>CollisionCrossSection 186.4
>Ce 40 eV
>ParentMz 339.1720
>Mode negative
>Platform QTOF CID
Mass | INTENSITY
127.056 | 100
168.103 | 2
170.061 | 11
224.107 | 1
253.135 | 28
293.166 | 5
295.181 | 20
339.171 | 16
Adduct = [M-H]-
Formula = C20H24N2O3
Smiles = CCC(C(=O)O)N1CCCC(NC(=O)c2ccc3ccccc3c2)C1
